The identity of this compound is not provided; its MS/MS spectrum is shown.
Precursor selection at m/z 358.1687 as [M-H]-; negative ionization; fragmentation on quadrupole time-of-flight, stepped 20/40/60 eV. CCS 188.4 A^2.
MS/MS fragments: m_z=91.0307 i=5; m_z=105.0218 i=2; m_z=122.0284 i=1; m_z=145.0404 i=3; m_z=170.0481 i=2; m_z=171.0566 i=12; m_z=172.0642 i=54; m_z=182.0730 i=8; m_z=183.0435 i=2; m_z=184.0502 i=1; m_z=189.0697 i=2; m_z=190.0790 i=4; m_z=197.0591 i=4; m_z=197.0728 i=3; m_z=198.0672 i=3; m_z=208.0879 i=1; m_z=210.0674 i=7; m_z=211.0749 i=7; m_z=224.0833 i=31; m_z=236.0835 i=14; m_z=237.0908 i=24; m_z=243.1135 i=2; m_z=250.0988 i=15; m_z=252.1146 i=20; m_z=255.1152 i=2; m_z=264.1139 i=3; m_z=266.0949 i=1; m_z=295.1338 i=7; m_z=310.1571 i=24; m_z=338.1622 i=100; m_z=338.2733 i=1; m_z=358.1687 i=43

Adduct [M-H]- -> M = 358.1687 + 1.0073 = 359.1760 Da
Formula: C18H22FN5O2, +0.6 ppm, RDBE 10 (one of 50 candidates at 10 ppm).
Product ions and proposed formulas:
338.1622 C18H20N5O2-, loss of hydrogen fluoride (FH)
211.0749 C14H11O2-, loss of C4H10FN5
Here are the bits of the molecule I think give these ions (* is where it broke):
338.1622 *c1ccc(-n2nnnc2C2CC2)cc1NC(=O)C(C)C1CCOCC1
In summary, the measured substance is CC(C(=O)Nc1cc(-n2nnnc2C2CC2)ccc1F)C1CCOCC1, of composition C18H22FN5O2.
